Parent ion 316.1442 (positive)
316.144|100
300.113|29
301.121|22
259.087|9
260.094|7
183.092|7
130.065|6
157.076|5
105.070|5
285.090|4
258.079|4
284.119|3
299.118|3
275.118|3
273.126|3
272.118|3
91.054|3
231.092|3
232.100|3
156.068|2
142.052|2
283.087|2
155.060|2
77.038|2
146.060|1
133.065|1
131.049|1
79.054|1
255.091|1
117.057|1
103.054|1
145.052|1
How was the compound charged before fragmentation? [M+H]+. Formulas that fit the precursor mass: C20H17N3O (-0.8 ppm), C11H23ClFN3O4 (+2.6 ppm), C11H26ClN3O3S (-4.5 ppm); 19 CHNOPSFCl formulas within 5 ppm. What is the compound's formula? C20H17N3O. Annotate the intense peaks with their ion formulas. 301.121 C19H15N3O+; 300.113 C19H14N3O+; 299.118 C20H15N2O+; 285.090 C18H11N3O+; 284.119 C19H14N3+. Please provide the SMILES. COc1ccccc1-c1ccnc2c(-c3ccccc3)c(C)nn12. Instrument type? Orbitrap ID-X, MSn scans merged into one pseudo-MS2. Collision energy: stepped or merged NCE 20/40/45/60.
